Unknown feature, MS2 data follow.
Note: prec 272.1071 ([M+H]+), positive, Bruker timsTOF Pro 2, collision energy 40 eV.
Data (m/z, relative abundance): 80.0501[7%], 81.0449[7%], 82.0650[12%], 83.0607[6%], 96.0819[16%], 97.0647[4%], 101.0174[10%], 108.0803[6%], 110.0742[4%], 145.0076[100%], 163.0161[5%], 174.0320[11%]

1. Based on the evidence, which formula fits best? C11H17N3O3S
2. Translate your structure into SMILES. Cn1cnc(S(=O)(=O)N2CCC3(CCOC3)C2)c1
